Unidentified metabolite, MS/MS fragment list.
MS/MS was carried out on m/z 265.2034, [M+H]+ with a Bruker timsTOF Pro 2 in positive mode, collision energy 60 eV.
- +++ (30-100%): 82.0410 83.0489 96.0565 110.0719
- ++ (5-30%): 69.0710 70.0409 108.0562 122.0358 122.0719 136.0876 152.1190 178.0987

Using [M+H]+, the arithmetic 265.2034 - 1.0073 gives 264.1961 Da for M.
Candidate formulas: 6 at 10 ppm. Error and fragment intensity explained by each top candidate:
C11H25FN4O2 -0.1 ppm, 0%
C14H24N4O +4.2 ppm, 62%
C13H28O5 +9.3 ppm, 0%
Most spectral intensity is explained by C14H24N4O; it sits at +4.2 ppm with RDBE 5.
Major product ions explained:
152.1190 C8H14N3+, loss of C6H11NO
110.0719 C5H8N3+, loss of C9H17NO
96.0565 C4H6N3+, loss of C10H19NO
83.0489 C5H7O+, loss of C9H18N4
82.0410 C3H4N3+, loss of C11H21NO
Explained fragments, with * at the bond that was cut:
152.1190 *c1nnc2n1CC(C)(C)CC2
In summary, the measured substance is CCC(CC)NC(=O)c1nnc2n1CC(C)(C)CC2, of composition C14H24N4O.
